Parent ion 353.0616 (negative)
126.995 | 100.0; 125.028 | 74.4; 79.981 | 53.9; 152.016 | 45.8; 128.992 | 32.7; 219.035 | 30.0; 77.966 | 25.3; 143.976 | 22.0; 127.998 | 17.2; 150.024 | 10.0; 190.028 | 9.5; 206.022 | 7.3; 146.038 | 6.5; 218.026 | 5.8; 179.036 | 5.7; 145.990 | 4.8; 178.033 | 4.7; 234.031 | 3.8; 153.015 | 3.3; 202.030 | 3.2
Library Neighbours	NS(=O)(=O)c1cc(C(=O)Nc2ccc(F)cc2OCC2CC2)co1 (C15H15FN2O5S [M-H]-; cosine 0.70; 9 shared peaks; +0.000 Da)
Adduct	[M-H]-
Formula	C15H15FN2O5S
Smiles	NS(=O)(=O)c1cc(C(=O)Nc2cc(F)ccc2OCC2CC2)co1
Name	N-[2-(cyclopropylmethoxy)-5-fluorophenyl]-5-sulfamoylfuran-3-carboxamide
Instrument	Bruker timsTOF Pro 2
Collision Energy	40 eV
Ccs	186.3
